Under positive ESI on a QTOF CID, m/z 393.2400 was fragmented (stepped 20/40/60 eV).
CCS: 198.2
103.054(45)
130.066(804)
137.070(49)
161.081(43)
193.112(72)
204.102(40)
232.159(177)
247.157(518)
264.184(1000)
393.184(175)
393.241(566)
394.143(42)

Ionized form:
[M+H]+
MolecularFormula:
C22H28N6O
Fragment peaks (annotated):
264.184 C13H22N5O+; 247.157 C13H19N4O+; 204.102 C10H12N4O+; 161.081 C8H9N4+; 130.066 C9H8N+
Top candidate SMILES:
c1cc(CNC2CCCN(c3cc(N4CCOCC4)ncn3)C2)c2cc[nH]c2c1
Identify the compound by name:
N-[(1H-indol-4-yl)methyl]-1-[6-(morpholin-4-yl)pyrimidin-4-yl]piperidin-3-amine
